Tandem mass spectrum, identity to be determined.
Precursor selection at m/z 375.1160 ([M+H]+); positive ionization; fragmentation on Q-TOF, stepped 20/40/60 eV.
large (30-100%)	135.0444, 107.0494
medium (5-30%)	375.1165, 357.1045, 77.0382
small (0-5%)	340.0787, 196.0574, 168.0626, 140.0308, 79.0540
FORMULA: C19H16F2N2O4
SMILES: O=C(O)c1ccc(CNC(=O)C2CCN(c3ccc(F)c(F)c3)C2=O)cc1
